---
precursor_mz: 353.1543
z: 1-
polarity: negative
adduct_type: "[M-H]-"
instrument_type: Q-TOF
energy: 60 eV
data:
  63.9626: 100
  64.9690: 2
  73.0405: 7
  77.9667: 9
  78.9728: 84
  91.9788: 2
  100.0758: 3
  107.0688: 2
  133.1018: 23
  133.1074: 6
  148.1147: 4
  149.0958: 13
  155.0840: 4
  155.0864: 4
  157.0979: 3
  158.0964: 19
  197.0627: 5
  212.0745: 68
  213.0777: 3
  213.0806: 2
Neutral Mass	354.1613
Precursor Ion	C17H25N2O4S-
Fragments	212.0745 C10H14NO2S-; 197.0627 C10H13O2S-; 155.0840 C7H11N2O2-; 133.1018 C10H13-; 78.9728 HNO2S-; 77.9667 NO2S-; 73.0405 C2H5N2O-; 63.9626 O2S-
Formula	C17H26N2O4S
Groups	amide; sulfonamide; benzene ring
Name	N-[(oxolan-2-yl)methyl]-2-(2,3,5,6-tetramethylbenzenesulfonamido)acetamide
Smiles	Cc1cc(C)c(C)c(S(=O)(=O)NCC(=O)NCC2CCCO2)c1C
